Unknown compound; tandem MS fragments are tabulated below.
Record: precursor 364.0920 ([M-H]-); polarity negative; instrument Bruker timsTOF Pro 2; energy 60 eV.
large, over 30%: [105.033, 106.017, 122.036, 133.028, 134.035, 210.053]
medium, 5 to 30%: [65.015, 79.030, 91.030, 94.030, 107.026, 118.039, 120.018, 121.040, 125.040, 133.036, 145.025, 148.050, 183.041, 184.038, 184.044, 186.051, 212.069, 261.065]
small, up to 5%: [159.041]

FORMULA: C17H14F3N3O3
SMILES: c1(C(=O)O)cnc(C(=O)N2CCC(c3cccc(C(F)(F)F)c3)C2)cn1
NAME: 5-{3-[3-(trifluoromethyl)phenyl]pyrrolidine-1-carbonyl}pyrazine-2-carboxylic acid
